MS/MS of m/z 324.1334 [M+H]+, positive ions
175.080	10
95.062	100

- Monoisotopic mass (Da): 323.1270
- Best-fit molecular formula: C18H17N3O3
- Assign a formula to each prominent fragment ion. 95.062 C5H7N2+
- Best-matching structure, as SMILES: C(OC(=O)c1nc(-c2ccccc2)oc1C1CC1)c1cnn(C)c1
- Compound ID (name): (1-methyl-1H-pyrazol-4-yl)methyl 5-cyclopropyl-2-phenyl-1,3-oxazole-4-carboxylate
- Instrument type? Bruker timsTOF Pro 2
- Energy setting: 20 eV
- Collision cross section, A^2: 248.0
